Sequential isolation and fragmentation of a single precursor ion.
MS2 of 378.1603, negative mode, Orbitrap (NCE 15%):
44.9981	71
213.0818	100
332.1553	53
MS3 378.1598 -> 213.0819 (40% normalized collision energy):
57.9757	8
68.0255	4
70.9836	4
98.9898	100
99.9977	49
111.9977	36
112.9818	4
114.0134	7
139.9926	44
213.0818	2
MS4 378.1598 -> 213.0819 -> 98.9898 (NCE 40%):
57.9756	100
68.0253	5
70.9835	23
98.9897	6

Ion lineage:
C17H24N5O3S- -(C9H11NO2)-> C8H13N4OS- -(C6H12NO)-> C2HN3S-
Which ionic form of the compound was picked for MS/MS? [M+HCOO]-. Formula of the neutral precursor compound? C16H23N5OS. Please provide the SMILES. Cc1ccc(CNn2cnnc2SCC(=O)NC(C)(C)C)cc1.
